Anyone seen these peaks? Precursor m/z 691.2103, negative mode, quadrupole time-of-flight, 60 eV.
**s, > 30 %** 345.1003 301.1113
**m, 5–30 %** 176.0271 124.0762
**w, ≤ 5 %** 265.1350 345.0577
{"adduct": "[2M-H]-", "formula": "C18H19ClN2O3", "fragments": "345.1003 C18H18ClN2O3-; 301.1113 C17H18ClN2O-; 176.0271 C10H7ClN-", "smiles": "Cc1ccc2cc(Cl)cc(C(=O)N3CCC(CC(=O)O)CC3)c2n1"}
